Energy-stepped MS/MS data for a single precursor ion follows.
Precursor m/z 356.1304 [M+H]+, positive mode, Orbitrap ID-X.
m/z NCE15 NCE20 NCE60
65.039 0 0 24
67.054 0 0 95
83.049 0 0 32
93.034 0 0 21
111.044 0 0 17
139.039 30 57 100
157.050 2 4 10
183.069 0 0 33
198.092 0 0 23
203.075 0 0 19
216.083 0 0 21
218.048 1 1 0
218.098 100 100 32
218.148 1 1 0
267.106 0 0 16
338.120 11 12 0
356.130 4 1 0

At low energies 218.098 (C13H13FNO+) dominates the spectrum; 139.039 (C7H7O3+) does so at high energies.
Main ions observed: 338.120 C20H17FNO3+, 267.106 C17H14FNO+, 218.098 C13H13FNO+, 216.083 C13H11FNO+, 203.075 C12H10FNO+, 139.039 C7H7O3+, 111.044 C6H7O2+, 93.034 C6H5O+. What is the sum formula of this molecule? C20H18FNO4. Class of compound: Benzenoids > Benzene and substituted derivatives > Biphenyls and derivatives. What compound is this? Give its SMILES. COc1cccc(-c2ccc(NC(=O)C3=C(C(=O)O)CCC3)c(F)c2)c1. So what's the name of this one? Vidofludimus.
